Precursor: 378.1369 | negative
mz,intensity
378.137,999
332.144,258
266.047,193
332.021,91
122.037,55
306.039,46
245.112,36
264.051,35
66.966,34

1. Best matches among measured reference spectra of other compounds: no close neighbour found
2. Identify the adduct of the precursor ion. [M+Cl]-
3. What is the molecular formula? C14H25N5O3S
4. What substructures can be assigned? sulfonamide, urea, piperidine, pyrazole
5. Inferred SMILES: Cc1c(C(C)NC(=O)NC2CCN(S(C)(=O)=O)CC2)cnn1C
6. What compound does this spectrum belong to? 3-[1-(1,5-dimethyl-1H-pyrazol-4-yl)ethyl]-1-(1-methanesulfonylpiperidin-4-yl)urea
7. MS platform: Orbitrap ID-X
8. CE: merged NCE 15/20/60
